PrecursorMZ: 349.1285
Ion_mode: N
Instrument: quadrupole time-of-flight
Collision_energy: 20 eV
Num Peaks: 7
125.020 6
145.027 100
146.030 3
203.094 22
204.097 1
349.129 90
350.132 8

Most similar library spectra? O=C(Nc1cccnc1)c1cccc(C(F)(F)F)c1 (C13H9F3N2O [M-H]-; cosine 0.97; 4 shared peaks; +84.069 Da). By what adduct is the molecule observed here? [M-H]-. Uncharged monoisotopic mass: 350.1354. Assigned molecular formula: C17H17F3N4O. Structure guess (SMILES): O=C(NCC1CCCN1c1cccnn1)c1cccc(C(F)F)c1F.
